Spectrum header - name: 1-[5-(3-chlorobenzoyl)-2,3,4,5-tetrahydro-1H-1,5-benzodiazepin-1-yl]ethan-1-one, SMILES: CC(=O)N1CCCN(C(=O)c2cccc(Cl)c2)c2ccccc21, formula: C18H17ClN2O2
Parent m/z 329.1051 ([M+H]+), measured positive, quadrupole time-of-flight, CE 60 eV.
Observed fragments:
m/z=74.016, I=0.03 [C6H2+]; m/z=75.023, I=0.10 [C6H3+]; m/z=111.000, I=1.00 [C6H4Cl+]; m/z=119.061, I=0.07 [C7H7N2+]; m/z=138.995, I=0.25 [C7H4ClO+]; m/z=139.006, I=0.05; m/z=148.100, I=0.02 [C9H12N2+]
CCS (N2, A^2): 173.1
